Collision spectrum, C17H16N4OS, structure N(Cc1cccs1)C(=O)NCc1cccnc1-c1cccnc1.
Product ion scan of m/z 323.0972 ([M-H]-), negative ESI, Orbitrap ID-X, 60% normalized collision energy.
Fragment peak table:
41.9980/35% 82.9954/100% 155.0606/57%.
